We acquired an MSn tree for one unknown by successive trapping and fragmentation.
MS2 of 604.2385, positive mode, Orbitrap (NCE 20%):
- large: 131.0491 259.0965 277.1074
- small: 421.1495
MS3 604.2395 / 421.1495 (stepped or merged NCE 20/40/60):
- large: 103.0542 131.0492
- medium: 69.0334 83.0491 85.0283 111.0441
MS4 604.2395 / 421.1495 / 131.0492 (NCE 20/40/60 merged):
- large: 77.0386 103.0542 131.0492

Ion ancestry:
C30H38NO12+, minus C9H13NO3 gives C21H25O9+, minus C12H18O8 gives C9H7O+
Q: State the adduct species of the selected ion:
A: [M+NH4]+
Q: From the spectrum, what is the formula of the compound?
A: C30H34O12
Q: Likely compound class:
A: Phenylpropanoids and polyketides > Cinnamic acids and derivatives > Cinnamic acid esters
Q: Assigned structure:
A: CC1OC(OCC2OC(OC(=O)C=Cc3ccccc3)C(O)C(O)C2O)C(OC(=O)C=Cc2ccccc2)C(O)C1O
